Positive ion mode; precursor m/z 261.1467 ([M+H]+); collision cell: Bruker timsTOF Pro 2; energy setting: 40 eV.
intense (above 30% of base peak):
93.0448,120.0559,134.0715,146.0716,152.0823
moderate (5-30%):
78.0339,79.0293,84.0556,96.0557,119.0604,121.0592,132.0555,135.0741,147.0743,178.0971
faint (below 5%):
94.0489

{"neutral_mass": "260.1386", "precursor_ion": "C12H17N6O+", "fragments": "152.0823 C7H10N3O+; 146.0716 C8H8N3+; 134.0715 C7H8N3+; 120.0559 C6H6N3+; 119.0604 C7H7N2+; 93.0448 C5H5N2+; 84.0556 C3H6N3+; 79.0293 C4H3N2+", "formula": "C12H16N6O", "rdbe": "8", "groups": "methoxy, aniline nitrogen, pyrrolidine", "smiles": "COC1CC(c2nc(C)n[nH]2)N(c2cnccn2)C1"}
